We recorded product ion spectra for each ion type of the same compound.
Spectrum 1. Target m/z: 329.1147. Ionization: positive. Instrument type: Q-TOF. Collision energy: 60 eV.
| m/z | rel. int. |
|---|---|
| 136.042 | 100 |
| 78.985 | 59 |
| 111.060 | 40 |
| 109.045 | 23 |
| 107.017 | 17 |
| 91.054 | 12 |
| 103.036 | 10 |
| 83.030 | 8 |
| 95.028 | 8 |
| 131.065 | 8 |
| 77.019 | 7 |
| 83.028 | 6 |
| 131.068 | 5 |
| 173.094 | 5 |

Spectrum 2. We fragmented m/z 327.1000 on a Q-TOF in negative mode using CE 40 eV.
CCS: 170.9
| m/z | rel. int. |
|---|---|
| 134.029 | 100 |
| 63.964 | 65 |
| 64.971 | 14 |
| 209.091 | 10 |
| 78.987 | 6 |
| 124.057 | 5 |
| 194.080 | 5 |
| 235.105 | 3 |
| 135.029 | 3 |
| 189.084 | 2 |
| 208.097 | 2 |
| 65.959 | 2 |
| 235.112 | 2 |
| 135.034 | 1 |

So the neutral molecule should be 328.1074 from 329.1147 as [M+H]+, 328.1073 from 327.1000 as [M-H]-.
Formula	C12H19F3N2O3S
Fragments	from the [M-H]- precursor, 209.091 C8H12F3N2O-; 134.029 C4H8NO2S-; 78.987 CH3O2S-; 64.971 HO2S-; 63.964 O2S-
Smiles	O=C(NC1CCCC(C(F)(F)F)C1)N1CCS(=O)(=O)CC1
